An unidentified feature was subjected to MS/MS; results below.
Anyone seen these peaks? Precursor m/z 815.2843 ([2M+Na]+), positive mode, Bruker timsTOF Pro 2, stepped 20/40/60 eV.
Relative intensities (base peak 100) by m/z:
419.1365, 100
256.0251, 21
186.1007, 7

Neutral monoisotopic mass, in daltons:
396.1465
Looking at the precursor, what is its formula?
C40H42Cl2N12NaO2+
Assign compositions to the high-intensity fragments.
186.1007 C9H13N3Na+
m/z 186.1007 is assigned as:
C9H13N3Na+
Formula:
C20H21ClN6O
Calc. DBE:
13
Groups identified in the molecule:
urea; benzene ring; piperidine; pyrazole; pyrimidine; aryl chloride
Proposed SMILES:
Cc1cc(NC(=O)N2CCC(c3ccncn3)CC2)nn1-c1ccc(Cl)cc1
